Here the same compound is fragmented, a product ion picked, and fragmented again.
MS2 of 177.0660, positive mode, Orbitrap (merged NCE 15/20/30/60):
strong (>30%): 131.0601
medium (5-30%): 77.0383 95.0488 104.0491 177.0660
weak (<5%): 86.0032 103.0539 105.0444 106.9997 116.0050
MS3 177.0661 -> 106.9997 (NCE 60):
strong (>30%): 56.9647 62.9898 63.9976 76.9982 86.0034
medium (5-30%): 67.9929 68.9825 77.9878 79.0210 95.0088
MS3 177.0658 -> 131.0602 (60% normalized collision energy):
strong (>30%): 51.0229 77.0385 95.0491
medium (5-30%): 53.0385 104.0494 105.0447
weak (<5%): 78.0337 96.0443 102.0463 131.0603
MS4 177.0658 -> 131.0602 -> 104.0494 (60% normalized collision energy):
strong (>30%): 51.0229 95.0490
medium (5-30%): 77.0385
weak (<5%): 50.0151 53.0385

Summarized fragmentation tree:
C9H9N2O2+ -(CH2O2)-> C8H7N2+ -(CHN)-> C7H6N+
Adduct: [M+H]+
Formula: C9H8N2O2
Smiles: O=C(O)Cc1[nH]nc2ccccc12
Name: 2-(1H-indazol-3-yl)acetic acid
